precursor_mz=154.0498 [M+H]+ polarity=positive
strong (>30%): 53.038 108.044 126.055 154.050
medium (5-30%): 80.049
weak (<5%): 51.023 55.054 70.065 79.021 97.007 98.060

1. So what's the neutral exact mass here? 153.0426
2. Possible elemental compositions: C7H7NO3 (-0.5 ppm), C5H9F2NS (+1.0 ppm)
3. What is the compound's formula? C7H7NO3
4. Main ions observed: 126.055 C6H8NO2+; 108.044 C6H6NO+; 80.049 C5H6N+
5. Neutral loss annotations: CO (carbon monoxide) to 126.055; CH2O2 (formic acid (or H2O + CO)) to 108.044
6. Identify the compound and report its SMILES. Cc1cc(C(=O)O)[nH]c(=O)c1
7. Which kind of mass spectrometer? Orbitrap ID-X, MSn scans merged into one pseudo-MS2
8. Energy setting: merged NCE 20/30/40/60
